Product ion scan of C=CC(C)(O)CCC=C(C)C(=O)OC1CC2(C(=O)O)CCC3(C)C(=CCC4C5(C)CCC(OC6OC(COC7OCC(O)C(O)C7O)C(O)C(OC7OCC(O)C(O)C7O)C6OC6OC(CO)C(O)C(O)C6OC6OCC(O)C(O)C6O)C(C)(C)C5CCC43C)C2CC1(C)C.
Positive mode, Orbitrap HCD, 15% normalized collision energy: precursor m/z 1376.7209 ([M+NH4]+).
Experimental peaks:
mz | Intensity
:--- | :---
295.103 | 999
437.342 | 685
265.092 | 603
427.146 | 507
259.081 | 239
229.070 | 210
211.060 | 168
409.348 | 167
